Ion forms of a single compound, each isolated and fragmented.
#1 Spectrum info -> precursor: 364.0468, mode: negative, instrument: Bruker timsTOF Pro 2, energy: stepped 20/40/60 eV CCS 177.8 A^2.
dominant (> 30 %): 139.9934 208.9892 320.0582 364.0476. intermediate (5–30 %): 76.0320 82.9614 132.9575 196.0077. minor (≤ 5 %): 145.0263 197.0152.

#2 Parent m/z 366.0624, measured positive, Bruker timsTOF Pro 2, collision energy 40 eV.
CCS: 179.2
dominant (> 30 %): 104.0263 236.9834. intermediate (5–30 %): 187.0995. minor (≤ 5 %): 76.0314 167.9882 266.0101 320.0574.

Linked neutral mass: 365.0541 from 364.0468 as [M-H]-; 365.0551 from 366.0624 as [M+H]+
Anyone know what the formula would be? C14H14F3NO5S
Key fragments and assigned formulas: from the [M+H]+ precursor, 320.0574 C13H13F3NO3S+; 236.9834 C8H4F3O3S+; 187.0995 C12H13NO+
Structure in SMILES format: O=C(O)C1CCCN(C(=O)c2ccc(S(=O)(=O)C(F)(F)F)cc2)C1
